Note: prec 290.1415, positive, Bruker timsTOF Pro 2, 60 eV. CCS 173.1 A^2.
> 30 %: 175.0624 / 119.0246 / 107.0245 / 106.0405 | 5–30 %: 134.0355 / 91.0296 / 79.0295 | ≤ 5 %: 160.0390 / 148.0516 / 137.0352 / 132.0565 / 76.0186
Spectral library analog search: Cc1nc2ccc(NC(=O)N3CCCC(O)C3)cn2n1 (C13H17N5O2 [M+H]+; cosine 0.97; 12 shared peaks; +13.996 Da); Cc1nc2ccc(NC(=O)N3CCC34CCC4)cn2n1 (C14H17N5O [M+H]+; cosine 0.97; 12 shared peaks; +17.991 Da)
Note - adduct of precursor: [M+H]+
Give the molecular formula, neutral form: C14H16FN5O
Write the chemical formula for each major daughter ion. 175.0624 C8H7N4O+; 160.0390 C7H4N4O+; 107.0245 C5H3N2O+
rdbe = 9
Groups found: urea, pyridine
Tentative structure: C1N(C(=O)Nc2ccc3nc(C)nn3c2)CC1(F)C1CC1
